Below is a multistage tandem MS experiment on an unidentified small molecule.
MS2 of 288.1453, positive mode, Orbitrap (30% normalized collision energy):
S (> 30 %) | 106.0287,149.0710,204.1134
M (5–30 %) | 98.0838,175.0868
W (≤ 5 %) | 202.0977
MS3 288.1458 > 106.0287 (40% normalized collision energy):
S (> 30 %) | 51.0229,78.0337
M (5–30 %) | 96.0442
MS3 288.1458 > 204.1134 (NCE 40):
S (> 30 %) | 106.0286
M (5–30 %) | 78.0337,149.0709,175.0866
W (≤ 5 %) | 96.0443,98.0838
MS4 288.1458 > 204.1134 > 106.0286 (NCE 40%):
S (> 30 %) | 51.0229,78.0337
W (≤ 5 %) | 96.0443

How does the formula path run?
C14H18N5O2+ -(C8H14N4O)-> C6H4NO+
C14H18N5O2+ -(C3H4N2O)-> C11H14N3O+ -(C5H10N2)-> C6H4NO+
Which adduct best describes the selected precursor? [M+H]+. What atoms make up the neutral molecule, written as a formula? C14H17N5O2. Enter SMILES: C1CN(Cc2noc(C)n2)CCN1C(=O)c1cccnc1. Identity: 1-[(5-methyl-1,2,4-oxadiazol-3-yl)methyl]-4-(pyridine-3-carbonyl)piperazine.
